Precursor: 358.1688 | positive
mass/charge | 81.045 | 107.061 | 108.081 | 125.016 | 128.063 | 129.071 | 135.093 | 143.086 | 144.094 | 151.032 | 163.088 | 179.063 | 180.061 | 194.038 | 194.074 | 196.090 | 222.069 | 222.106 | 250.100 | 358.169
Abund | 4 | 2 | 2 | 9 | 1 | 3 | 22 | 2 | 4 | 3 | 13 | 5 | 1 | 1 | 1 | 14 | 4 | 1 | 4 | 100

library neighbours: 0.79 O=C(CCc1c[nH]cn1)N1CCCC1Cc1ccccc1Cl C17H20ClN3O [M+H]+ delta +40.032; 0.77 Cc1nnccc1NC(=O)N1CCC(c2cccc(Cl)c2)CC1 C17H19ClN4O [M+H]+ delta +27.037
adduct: [M+H]+
candidate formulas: C20H24ClN3O (+2.1 ppm), C13H26F2N3O4P (-3.9 ppm), C23H20FN3 (-7.3 ppm), C13H20F5N5O (+7.6 ppm); 51 CHNOPSFCl formulas within 10 ppm
formula: C20H24ClN3O
fragments: 196.090 C11H15ClN+, 135.093 C8H11N2+, 125.016 C7H6Cl+
groups: amide; benzene ring; piperidine; pyrazole; aryl chloride
smiles: CC1c2cn[nH]c2CCC1C(=O)N1CCC(c2ccc(Cl)cc2)CC1
instrument: Bruker timsTOF Pro 2
collision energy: stepped 20/40/60 eV
ccs: 197.9
